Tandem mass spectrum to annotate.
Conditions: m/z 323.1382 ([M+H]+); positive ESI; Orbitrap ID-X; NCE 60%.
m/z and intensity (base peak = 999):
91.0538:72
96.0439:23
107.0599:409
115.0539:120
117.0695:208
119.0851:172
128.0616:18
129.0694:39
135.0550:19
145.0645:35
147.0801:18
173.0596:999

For [M+H]+ the neutral molecule weighs 323.1382 - 1.0073 = 322.1309.
24 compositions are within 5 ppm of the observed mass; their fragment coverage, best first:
C14H19ClN6O +0.1 ppm, 100%
C13H19N6O2P +0.7 ppm, 100%
C12H15FN8O2 +2.2 ppm, 100%
C19H18N2O3 -2.5 ppm, 100%
C12H18N8OS -4.7 ppm, 100%
Candidate C19H18N2O3 preferred (-2.5 ppm, RDBE 12); candidates such as C14H19ClN6O achieve the same coverage only with more heteroatom kinds.
Annotated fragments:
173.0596 C11H9O2+, loss of C8H10N2O
119.0851 C9H11+, loss of C10H8N2O3
117.0695 C9H9+, loss of C10H10N2O3
115.0539 C9H7+, loss of C10H12N2O3
107.0599 C6H7N2+, loss of C13H12O3
Conclusion: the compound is CC(=O)Nc1ccc(NC(=O)c2oc3ccc(C)cc3c2C)cc1, formula C19H18N2O3.
